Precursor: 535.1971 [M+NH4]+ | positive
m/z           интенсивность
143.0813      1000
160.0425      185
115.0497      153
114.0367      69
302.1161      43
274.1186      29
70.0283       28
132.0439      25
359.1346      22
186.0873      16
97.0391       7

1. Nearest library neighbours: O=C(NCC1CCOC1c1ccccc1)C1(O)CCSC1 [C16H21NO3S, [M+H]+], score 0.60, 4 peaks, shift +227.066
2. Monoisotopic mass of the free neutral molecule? 517.1631
3. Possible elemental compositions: C23H27N5O7S (+0.3 ppm), C17H33Cl2N7O5S (-1.6 ppm), C19H31F3N3O6PS (+1.8 ppm), C20H25F2N5O9 (+2.4 ppm); 216 CHNOPSFCl formulas within 5 ppm
4. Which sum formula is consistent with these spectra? C23H27N5O7S
5. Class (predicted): Amino acids, peptides, and analogues
6. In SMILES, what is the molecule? CCN1CCN(C(=O)NC(C(=O)NC2C(=O)N3C2SC(C)(C)C3C(=O)O)c2ccccc2)C(=O)C1=O
7. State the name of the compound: piperacillin
8. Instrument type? Orbitrap ID-X
9. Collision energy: stepped or merged NCE 15/20/60
